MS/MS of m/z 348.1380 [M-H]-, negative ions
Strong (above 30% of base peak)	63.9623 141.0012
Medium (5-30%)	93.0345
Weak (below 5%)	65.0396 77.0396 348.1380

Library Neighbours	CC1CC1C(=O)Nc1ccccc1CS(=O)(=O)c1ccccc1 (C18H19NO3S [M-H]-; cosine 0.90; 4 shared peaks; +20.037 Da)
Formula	C17H23N3O3S
Smiles	Cc1cc(NC(=O)CCCS(=O)(=O)c2ccccc2)n(C(C)C)n1
Instrument	Orbitrap ID-X, MSn scans merged into one pseudo-MS2
Collision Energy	NCE 20/30/40/60 merged
